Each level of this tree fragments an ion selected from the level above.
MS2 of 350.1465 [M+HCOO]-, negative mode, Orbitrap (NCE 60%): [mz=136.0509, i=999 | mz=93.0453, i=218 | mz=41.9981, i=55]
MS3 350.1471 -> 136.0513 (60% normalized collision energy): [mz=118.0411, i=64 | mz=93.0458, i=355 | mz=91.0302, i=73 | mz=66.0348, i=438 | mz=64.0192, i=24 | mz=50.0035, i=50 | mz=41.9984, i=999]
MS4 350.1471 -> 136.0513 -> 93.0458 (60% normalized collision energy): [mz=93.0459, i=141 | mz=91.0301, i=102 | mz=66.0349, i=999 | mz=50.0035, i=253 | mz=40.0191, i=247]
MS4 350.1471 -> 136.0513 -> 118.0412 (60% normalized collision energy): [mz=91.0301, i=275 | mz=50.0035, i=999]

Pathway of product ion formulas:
C15H20N5O5- -(C9H14N2O4)-> C6H6N3O- -(CHNO)-> C5H5N2-
C15H20N5O5- -(C9H14N2O4)-> C6H6N3O- -(H2O)-> C6H4N3-
- what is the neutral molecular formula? C14H19N5O3
- SMILES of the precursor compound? CCC(=O)N1CCC(NC(=O)Nc2ccc(C(N)=O)nc2)C1
- Name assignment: 5-{[(1-propanoylpyrrolidin-3-yl)carbamoyl]amino}pyridine-2-carboxamide
